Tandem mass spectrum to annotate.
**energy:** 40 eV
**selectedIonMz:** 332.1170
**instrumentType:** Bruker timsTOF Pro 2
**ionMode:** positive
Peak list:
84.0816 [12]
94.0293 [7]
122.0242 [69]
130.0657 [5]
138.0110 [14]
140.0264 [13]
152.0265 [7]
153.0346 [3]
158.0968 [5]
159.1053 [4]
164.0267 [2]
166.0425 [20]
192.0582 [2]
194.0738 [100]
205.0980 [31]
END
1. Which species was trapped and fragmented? [M+H]+
2. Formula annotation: C17H18ClN3O2
3. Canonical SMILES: C1CC(NC(=O)c2ccc(O)nc2)CN(c2ccccc2Cl)C1
